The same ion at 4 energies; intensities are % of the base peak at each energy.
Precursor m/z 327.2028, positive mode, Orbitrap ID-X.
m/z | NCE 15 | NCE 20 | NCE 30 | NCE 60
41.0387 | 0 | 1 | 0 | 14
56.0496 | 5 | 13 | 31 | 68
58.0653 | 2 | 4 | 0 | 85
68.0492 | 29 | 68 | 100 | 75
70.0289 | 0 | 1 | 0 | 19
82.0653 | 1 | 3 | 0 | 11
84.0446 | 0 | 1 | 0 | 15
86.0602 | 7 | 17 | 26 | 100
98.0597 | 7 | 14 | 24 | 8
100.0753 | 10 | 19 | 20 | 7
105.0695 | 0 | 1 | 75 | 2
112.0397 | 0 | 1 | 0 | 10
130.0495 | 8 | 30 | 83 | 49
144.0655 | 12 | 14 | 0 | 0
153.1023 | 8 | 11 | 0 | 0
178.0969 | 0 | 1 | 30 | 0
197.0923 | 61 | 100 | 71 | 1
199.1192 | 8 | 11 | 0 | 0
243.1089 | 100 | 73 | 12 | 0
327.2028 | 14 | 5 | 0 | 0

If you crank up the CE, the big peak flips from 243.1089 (C9H15N4O4+) to 86.0602 (C4H8NO+).
{"adduct": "[M+H]+", "fragments": "243.1089 C9H15N4O4+; 199.1192 C8H15N4O2+; 144.0655 C6H10NO3+; 130.0495 C5H8NO3+; 100.0753 C5H10NO+; 98.0597 C5H8NO+; 86.0602 C4H8NO+; 84.0446 C4H6NO+", "formula": "C15H26N4O4", "smiles": "CC(C)CC(C)OC(=O)N1CCOC(Cn2cc(CO)nn2)C1"}
